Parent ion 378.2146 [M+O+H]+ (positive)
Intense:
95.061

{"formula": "C18H27N5O3", "rdbe": "8", "smiles": "COCCn1nc2c(c1C(=O)N(C)Cc1cncn1C)CC(C)OC2C", "instrument": "Bruker timsTOF Pro 2", "collision_energy": "60 eV", "ccs": "189.8"}
